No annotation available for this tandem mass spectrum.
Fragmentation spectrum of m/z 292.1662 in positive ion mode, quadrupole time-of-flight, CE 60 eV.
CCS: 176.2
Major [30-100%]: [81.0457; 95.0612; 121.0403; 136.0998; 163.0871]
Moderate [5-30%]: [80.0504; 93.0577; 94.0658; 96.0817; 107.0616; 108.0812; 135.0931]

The [M+H]+ assignment implies a neutral mass of 292.1662 - 1.0073 = 291.1589 Da.
Note: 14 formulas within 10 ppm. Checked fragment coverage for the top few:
C8H21N9OS -0.2 ppm, 66%
C15H21N3O3 +2.2 ppm, 100%
C13H23F2N3S +2.9 ppm, 66%
C13H18FN7 -6.3 ppm, 100%
C8H18FN9O2 +7.5 ppm, 78%
Fragment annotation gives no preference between C15H21N3O3 and C13H18FN7; C15H21N3O3 is the formula (+2.2 ppm, RDBE 7).
Breaking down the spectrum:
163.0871 C9H11N2O+, loss of C6H11NO2
136.0998 C8H12N2+, loss of C7H10NO3
121.0403 C6H5N2O+, loss of C9H17NO2
95.0612 C5H7N2+, loss of C10H15NO3
81.0457 C4H5N2+, loss of C11H17NO3
Structural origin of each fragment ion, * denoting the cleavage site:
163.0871 *C(=O)c1cnn2c1CC(C)CC2
136.0998 *c1cnn2c1CC(C)CC2
Candidate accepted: n12ncc(C(=O)NC(CC3CC3)C(=O)O)c1CC(C)CC2, C15H21N3O3.
